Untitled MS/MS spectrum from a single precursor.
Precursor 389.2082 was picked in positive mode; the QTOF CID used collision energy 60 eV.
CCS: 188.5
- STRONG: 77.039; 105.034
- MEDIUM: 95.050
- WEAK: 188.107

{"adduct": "[M+H]+", "formula": "C21H28N2O5", "smiles": "O=C(NCC(C(=O)O)C1CCOCC1)C1CCCN(C(=O)c2ccccc2)C1"}
